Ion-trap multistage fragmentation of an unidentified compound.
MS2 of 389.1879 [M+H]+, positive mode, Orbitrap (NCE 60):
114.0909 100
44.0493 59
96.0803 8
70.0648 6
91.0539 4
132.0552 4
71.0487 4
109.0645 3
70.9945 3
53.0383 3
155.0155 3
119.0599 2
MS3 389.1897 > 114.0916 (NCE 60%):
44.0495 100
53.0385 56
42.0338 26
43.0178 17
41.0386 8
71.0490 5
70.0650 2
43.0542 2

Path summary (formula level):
C21H29N2O3S+ -(C15H17NO2S)-> C6H12NO+
Suggest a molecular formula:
C21H28N2O3S
Any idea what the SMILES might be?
Cc1ccc(S(=O)(=O)NC(CCN2CCC(O)CC2)c2ccccc2)cc1
